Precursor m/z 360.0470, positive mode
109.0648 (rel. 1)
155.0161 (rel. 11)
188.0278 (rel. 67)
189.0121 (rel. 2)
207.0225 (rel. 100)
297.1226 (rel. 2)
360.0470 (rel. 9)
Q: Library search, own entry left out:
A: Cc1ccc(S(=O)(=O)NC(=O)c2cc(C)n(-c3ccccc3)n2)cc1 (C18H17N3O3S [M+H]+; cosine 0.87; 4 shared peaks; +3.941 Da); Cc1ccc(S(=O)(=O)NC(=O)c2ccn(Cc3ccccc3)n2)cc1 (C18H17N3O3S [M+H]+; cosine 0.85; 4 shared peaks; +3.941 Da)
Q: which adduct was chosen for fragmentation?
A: [M+H]+
Q: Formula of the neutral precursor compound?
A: C16H13N3O3S2
Q: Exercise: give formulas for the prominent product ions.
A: 188.0278 C9H6N3S+, 155.0161 C7H7O2S+
Q: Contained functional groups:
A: amide, sulfonamide, benzene ring, pyridine, thiazole
Q: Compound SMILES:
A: Cc1ccc(S(=O)(=O)NC(=O)c2csc(-c3ccccn3)n2)cc1
Q: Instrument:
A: Orbitrap ID-X
Q: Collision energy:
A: NCE 15
